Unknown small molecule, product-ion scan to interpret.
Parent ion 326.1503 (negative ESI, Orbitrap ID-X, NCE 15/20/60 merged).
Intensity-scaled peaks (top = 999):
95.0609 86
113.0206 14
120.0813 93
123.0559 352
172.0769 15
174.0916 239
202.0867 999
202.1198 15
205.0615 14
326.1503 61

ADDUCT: [M-H]-
NEUTRAL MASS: 327.1583
PRECURSOR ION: C18H20N3O3-
FORMULA: C18H21N3O3
GROUPS: amide, benzene ring, furan
SMILES: CC(=NNC(=O)CCC(=O)Nc1ccc(C)c(C)c1)c1ccco1
